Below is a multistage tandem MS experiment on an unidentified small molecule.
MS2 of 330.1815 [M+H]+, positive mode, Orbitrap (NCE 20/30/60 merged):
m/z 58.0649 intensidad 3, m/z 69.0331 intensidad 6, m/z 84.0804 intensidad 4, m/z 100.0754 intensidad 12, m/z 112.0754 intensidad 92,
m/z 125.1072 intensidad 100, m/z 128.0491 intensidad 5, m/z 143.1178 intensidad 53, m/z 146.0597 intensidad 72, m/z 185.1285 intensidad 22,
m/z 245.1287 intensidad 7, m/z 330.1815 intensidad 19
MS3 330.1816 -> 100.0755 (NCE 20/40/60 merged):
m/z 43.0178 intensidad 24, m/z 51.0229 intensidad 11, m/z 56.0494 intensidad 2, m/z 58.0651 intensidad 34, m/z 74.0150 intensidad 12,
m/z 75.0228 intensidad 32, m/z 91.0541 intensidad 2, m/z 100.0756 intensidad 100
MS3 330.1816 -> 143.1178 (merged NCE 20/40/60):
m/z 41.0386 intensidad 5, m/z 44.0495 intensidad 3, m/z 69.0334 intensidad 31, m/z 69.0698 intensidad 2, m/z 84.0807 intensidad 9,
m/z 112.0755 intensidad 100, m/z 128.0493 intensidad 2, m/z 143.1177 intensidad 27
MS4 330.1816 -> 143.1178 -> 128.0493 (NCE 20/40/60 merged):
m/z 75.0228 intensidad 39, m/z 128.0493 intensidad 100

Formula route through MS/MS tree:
C18H24N3O3+ -(C13H14N2O2)-> C5H10NO+
C18H24N3O3+ -(C11H9NO2)-> C7H15N2O+
{"formula": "C18H23N3O3", "smiles": "CN(CCN1CCCC1=O)C(=O)CC1CC(=O)Nc2ccccc21"}
